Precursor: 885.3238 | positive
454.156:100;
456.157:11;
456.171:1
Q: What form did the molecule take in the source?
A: [2M+Na]+
Q: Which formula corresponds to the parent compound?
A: C22H26FN3O3S
Q: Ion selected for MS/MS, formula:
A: C44H52F2N6NaO6S2+
Q: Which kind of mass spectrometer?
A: Bruker timsTOF Pro 2
Q: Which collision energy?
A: 40 eV
Q: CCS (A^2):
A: 276.2
